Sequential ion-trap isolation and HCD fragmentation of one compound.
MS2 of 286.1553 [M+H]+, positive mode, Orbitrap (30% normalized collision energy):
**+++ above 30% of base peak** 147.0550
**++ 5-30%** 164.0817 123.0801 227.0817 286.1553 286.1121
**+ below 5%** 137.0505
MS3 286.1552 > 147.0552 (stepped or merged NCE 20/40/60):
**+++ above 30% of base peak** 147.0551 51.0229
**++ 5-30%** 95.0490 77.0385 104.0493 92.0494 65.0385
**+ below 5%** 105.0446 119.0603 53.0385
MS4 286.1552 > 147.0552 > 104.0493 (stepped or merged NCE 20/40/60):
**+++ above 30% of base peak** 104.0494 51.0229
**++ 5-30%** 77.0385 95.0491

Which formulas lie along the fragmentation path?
C16H20N3O2+ -(C8H13NO)-> C8H7N2O+ -(CHNO)-> C7H6N+
Formula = C16H19N3O2
Smiles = Nc1noc2cc(CNC(=O)C3CC34CCCC4)ccc12
